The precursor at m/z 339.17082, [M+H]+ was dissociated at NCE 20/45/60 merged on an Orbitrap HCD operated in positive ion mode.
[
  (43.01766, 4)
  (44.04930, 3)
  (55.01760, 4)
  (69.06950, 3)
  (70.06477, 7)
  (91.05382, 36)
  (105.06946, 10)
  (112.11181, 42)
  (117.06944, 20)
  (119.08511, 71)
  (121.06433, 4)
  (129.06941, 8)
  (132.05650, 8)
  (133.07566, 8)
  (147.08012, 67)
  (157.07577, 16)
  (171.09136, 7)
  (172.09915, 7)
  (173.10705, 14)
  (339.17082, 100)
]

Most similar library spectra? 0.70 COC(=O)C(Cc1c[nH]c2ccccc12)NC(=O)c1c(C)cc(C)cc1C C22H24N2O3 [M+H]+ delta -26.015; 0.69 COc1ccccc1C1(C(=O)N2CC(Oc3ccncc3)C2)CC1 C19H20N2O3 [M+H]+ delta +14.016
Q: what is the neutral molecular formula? C20H22N2O3
Can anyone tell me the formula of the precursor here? C20H23N2O3+
Which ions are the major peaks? 173.10705 C11H13N2+; 157.07577 C10H9N2+; 147.08012 C10H11O+; 129.06941 C10H9+; 119.08511 C9H11+; 117.06944 C9H9+; 105.06946 C8H9+; 91.05382 C7H7+
Proposed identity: 2-(2-methyl-1H-benzimidazol-1-yl)-1-[(3-methylphenoxy)methyl]ethyl acetate
2D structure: CC(=O)OC(COc1cccc(C)c1)Cn1c(C)nc2ccccc21
